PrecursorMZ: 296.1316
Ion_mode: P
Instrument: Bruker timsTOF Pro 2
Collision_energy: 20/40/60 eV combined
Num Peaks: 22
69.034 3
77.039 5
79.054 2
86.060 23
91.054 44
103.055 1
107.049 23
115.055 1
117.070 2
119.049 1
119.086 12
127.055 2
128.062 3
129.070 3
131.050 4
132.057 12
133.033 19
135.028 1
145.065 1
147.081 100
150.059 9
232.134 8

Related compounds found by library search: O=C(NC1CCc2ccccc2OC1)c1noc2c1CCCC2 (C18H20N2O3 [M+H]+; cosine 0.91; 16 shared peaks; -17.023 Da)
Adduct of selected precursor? [M+H]+
How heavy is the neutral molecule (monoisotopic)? 295.1242
Elemental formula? C15H21NO3S
Main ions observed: 147.081 C10H11O+, 107.049 C7H7O+, 91.054 C7H7+
Assigned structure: C(C)(CS(C)=O)C(=O)NC1CCCOc2ccccc21
